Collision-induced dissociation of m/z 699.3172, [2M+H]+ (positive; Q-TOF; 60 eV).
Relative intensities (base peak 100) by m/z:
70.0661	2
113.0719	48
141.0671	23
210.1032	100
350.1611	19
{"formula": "C19H19N5O2", "smiles": "O=C(CN1CCCNC1=O)Nc1cccc(-c2nc3ccccc3[nH]2)c1", "name": "N-[3-(1H-1,3-benzodiazol-2-yl)phenyl]-2-(2-oxo-1,3-diazinan-1-yl)acetamide"}
